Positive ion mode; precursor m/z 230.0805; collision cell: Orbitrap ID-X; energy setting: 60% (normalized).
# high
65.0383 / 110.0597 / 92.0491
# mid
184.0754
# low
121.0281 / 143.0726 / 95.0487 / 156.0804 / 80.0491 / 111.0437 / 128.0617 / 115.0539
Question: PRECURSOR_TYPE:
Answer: [M+H]+
Question: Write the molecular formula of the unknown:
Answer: C13H11NO3
Question: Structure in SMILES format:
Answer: Cc1cccnc1Oc1ccc(C(=O)O)cc1
